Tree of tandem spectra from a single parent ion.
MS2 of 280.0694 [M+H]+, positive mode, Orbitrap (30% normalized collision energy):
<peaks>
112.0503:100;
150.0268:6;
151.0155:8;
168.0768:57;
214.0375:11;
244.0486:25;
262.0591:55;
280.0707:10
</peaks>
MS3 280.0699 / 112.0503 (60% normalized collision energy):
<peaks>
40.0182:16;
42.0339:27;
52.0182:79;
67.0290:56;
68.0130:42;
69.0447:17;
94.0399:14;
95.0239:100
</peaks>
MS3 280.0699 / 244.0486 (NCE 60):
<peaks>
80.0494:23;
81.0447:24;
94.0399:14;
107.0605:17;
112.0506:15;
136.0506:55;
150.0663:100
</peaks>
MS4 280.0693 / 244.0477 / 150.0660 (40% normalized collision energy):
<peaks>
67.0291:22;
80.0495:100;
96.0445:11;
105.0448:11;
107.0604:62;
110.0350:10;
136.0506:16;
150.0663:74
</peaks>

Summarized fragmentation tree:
C8H15N3O6P+, minus C4H9O5P gives C4H6N3O+
C8H15N3O6P+, minus H4O2 gives C8H11N3O4P+, minus CH3O3P gives C7H8N3O+
1. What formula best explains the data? C8H14N3O6P
2. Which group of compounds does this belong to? Organoheterocyclic compounds > Diazines > Pyrimidines and pyrimidine derivatives
3. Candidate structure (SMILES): Nc1ccn(CC(CO)OCP(=O)(O)O)c(=O)n1
4. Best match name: Cidofovir
